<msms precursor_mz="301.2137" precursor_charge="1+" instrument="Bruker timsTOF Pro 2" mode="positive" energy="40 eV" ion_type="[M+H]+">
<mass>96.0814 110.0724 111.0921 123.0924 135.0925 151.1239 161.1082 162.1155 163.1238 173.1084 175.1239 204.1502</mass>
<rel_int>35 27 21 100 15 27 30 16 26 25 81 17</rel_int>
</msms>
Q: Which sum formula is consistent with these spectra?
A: C16H24N6
Q: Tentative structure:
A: CCn1nncc1CN1CCCC1c1nc2c([nH]1)CCCC2
